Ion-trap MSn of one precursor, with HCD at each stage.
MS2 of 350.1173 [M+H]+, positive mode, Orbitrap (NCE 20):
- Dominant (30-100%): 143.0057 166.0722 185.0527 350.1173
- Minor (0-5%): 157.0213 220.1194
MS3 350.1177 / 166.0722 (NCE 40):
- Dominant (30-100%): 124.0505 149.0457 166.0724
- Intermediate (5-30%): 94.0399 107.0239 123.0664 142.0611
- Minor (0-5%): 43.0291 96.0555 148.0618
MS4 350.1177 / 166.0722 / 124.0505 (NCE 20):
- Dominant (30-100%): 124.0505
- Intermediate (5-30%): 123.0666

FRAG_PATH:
C16H18ClFN5O+, minus C10H10ClF gives C6H8N5O+, minus CH2N2 gives C5H6N3O+
{"formula": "C16H17ClFN5O", "smiles": "CC(C)C(Nc1nc2c(cnn2C)c(=O)[nH]1)c1ccc(Cl)cc1F"}
